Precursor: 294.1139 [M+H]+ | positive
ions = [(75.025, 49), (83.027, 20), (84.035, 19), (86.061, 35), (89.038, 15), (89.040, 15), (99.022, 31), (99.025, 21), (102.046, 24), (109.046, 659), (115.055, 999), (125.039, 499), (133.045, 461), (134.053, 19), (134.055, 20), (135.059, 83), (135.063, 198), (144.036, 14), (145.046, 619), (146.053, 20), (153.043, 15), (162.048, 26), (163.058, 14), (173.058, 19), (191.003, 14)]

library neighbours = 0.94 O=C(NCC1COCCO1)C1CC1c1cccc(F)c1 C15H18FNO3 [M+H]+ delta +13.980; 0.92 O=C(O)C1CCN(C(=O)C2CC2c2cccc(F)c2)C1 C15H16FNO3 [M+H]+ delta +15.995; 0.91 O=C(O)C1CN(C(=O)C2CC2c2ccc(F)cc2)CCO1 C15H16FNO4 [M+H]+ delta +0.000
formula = C15H16FNO4
fragments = 145.046 C10H6F+; 133.045 C9H6F+; 125.039 C10H5+; 109.046 C7H6F+; 99.022 C8H3+; 86.061 C4H8NO+
smiles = OC(=O)C1COCCN1C(=O)C1CC1c1ccc(F)cc1
instrument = Bruker timsTOF Pro 2
collision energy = 60 eV
ccs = 165.8
